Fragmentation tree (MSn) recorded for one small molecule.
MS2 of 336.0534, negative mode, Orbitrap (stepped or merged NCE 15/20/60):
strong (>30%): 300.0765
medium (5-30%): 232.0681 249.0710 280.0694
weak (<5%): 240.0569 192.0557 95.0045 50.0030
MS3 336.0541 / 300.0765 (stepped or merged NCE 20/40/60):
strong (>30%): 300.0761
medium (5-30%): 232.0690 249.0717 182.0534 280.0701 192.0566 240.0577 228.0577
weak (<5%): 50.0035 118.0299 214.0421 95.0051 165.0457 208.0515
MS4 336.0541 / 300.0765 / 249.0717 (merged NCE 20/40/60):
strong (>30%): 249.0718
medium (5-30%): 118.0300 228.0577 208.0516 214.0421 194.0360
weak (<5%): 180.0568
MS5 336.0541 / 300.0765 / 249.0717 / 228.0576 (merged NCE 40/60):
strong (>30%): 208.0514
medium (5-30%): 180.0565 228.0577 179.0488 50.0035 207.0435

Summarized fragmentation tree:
C13H11ClF4N3O-, minus ClH gives C13H10F4N3O-, minus CHF2 gives C12H9F2N3O-, minus FH2 gives C12H7FN3O-
1. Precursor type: [M+Cl]-
2. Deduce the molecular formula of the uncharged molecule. C13H11F4N3O
3. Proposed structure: Cc1nc(Nc2ccc(OC(F)F)cc2)cc(C(F)F)n1
4. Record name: N-[4-(difluoromethoxy)phenyl]-6-(difluoromethyl)-2-methylpyrimidin-4-amine
